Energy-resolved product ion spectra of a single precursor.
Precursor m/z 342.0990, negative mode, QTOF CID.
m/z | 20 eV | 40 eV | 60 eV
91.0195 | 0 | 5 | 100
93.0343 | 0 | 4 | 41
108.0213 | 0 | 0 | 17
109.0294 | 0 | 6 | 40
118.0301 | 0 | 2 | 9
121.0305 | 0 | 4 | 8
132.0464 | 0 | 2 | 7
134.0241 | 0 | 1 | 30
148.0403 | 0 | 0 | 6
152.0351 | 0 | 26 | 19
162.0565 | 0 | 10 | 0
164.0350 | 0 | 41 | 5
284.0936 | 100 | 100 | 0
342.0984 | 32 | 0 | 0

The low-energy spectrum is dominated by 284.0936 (C16H14NO4-), the high-energy spectrum by 91.0195 (C6H3O-).
adduct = [M-H]-
formula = C18H17NO6
smiles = O=C(O)COc1ccc(CCNC(=O)c2cccc3c2OCO3)cc1
